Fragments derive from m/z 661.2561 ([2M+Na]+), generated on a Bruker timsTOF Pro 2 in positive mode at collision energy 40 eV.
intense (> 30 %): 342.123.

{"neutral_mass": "319.1332", "formula": "C16H18FN3O3", "precursor_ion": "C32H36F2N6NaO6+"}
